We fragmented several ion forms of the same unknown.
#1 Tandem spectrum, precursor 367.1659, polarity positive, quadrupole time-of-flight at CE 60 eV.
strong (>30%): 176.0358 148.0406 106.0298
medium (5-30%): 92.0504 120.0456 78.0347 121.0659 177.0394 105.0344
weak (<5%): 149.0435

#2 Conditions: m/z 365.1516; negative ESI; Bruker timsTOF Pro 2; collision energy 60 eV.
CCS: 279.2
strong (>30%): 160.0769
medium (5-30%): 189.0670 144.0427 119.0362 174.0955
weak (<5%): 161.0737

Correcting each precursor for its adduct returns 366.1586 from 367.1659 as [M+H]+; 366.1589 from 365.1516 as [M-H]-.
formula: C21H22N2O4
fragments: from the [M+H]+ precursor, 176.0358 C9H6NO3+, 148.0406 C8H6NO2+, 120.0456 C7H6NO+, 106.0298 C6H4NO+, 92.0504 C6H6N+
name: 7-(6-methoxy-1,3-dimethyl-1,2,3,4-tetrahydroisoquinoline-2-carbonyl)-3,4-dihydro-2H-1,4-benzoxazin-3-one
smiles: COc1ccc2c(c1)CC(C)N(C(=O)c1ccc3c(c1)OCC(=O)N3)C2C
